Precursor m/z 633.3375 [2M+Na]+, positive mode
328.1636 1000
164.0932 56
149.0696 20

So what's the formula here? C16H23N3O3
Q: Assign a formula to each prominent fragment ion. 328.1636 C16H23N3NaO3+
Annotation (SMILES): CNC(=O)C1CCCN1CC(=O)Nc1cc(C)ccc1OC
Which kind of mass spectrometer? Bruker timsTOF Pro 2
CE: 60 eV
CCS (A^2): 247.4
